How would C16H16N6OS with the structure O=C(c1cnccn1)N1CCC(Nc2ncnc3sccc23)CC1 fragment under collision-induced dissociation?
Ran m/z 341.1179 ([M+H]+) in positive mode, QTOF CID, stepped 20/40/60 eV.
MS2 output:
79.0291: 51; 81.0448: 2; 82.0653: 3; 107.0244: 27; 110.0607: 8; 135.0017: 8; 136.0510: 19; 152.0285: 22; 164.0285: 4; 190.0980: 17; 258.0453: 3; 341.1187: 100
